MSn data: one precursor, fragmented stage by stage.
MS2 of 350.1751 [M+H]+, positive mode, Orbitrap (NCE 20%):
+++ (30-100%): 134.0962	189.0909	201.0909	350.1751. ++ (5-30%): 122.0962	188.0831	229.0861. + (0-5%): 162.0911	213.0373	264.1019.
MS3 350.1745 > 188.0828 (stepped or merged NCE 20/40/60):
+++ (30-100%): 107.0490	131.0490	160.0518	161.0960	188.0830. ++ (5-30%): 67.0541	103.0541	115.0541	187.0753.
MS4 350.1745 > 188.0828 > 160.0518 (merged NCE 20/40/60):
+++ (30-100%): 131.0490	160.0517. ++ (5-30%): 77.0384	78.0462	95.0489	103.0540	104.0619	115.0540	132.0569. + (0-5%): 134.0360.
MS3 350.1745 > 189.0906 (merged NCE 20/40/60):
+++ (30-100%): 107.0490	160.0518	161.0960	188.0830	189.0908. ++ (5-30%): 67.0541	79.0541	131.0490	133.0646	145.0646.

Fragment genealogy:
C22H24NO3+ -(C10H12NO)-> C12H12O2+ -(C2H4)-> C10H8O2+
C22H24NO3+ -(C10H11NO)-> C12H13O2+
formula: C22H23NO3
smiles: Cc1ccc(C)c(NC(=O)COc2ccc3oc4c(c3c2)CCCC4)c1
